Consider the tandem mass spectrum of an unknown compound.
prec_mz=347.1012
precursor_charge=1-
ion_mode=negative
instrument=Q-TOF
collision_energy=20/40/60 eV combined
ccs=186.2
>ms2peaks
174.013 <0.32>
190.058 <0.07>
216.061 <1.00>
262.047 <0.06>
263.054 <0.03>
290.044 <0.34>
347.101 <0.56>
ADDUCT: [M-H]-
PRECURSOR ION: C16H19N4OS2-
FRAGMENTS: 290.044 C13H12N3OS2-, 262.047 C12H12N3S2-, 216.061 C11H10N3S-, 190.058 C10H10N2S-, 174.013 C8H4N3S-
FORMULA: C16H20N4OS2
SMILES: CC1CCc2c(sc3nc(SCC(=O)N4CCC4)nc(N)c23)C1
